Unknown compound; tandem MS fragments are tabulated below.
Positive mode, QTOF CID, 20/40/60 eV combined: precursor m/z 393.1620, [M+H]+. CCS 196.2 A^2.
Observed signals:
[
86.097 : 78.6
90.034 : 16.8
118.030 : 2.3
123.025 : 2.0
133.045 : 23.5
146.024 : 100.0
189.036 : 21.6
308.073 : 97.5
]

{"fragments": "308.073 C18H11FNO3+; 189.036 C11H6FO2+; 133.045 C9H6F+; 90.034 C6H4N+; 86.097 C5H12N+", "neutral_losses": "C5H11N (piperidine) to 308.073", "formula": "C23H21FN2O3", "rdbe": "14", "groups": "amide, benzene ring, piperidine, furan, aryl fluoride", "smiles": "O=C(Nc1ccccc1C(=O)N1CCCCC1)c1ccc(-c2ccccc2F)o1"}
